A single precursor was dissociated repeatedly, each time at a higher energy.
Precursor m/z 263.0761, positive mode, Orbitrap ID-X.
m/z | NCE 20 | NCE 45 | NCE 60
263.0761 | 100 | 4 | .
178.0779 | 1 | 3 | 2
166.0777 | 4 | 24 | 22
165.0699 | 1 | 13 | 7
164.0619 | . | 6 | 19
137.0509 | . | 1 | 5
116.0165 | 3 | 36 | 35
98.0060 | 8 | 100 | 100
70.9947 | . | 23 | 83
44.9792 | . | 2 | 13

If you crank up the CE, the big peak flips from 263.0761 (C12H12FN4S+) to 98.0060 (C4H4NS+).
Adduct	[M+H]+
Fragments	166.0777 C8H9FN3+, 165.0699 C8H8FN3+, 164.0619 C8H7FN3+, 98.0060 C4H4NS+
Formula	C12H11FN4S
Smiles	c1ccc(F)c2nc(NCc3cscn3)n(C)c12
Name	4-fluoro-1-methyl-N-[(1,3-thiazol-4-yl)methyl]-1H-1,3-benzodiazol-2-amine
